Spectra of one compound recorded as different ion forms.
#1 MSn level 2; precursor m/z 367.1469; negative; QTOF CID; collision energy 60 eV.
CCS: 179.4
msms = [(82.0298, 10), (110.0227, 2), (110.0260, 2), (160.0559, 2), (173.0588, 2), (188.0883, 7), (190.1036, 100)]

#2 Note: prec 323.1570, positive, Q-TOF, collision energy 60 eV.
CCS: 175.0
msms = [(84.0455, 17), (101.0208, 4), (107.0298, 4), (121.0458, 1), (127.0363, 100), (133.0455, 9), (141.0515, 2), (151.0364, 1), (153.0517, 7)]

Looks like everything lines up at 322.1487 from 367.1469 as [M+HCOO]-; 322.1497 from 323.1570 as [M+H]+ neutral.
1. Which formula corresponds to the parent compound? C17H20F2N2O2
2. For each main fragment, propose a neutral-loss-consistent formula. from the [M+HCOO]- precursor, 190.1036 C12H13FN-; 188.0883 C12H11FN-; 82.0298 C4H4NO-
3. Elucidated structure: C(=O)(NCC1(c2c(F)cccc2F)CCCC1)C1CCC(=O)N1
4. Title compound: N-{[1-(2,6-difluorophenyl)cyclopentyl]methyl}-5-oxopyrrolidine-2-carboxamide
